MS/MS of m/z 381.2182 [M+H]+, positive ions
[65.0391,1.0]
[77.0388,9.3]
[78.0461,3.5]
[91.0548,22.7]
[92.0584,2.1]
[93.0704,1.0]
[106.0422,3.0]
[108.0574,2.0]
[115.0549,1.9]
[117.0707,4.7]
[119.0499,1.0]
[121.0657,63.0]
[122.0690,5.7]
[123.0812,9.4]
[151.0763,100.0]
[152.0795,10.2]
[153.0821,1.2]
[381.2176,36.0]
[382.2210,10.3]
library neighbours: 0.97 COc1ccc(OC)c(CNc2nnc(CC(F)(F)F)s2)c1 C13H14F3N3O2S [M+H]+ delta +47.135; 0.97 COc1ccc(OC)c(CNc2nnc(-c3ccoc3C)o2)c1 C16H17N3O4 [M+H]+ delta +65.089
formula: C23H28N2O3
precursor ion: C23H29N2O3+
smiles: COc1ccc(OC)c(CN2CCN(C(=O)C3(c4ccccc4)CC3)CC2)c1
name: 1-[(2,5-dimethoxyphenyl)methyl]-4-(1-phenylcyclopropanecarbonyl)piperazine
instrument: Bruker timsTOF Pro 2
collision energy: 20/40/60 eV combined
ccs: 195.2
